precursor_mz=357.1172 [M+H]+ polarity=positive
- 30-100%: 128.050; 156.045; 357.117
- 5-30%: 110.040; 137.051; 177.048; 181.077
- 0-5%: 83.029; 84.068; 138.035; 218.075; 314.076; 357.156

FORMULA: C18H17FN4OS
FRAGMENTS: 181.077 C9H10FN2O+; 177.048 C9H9N2S+; 137.051 C7H6FN2+
RDBE: 12
SMILES: Cc1cc(F)cnc1C(=O)N1CCN(c2nsc3ccccc23)CC1
INSTRUMENT: Orbitrap ID-X
COLLISION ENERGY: merged NCE 20/45/60
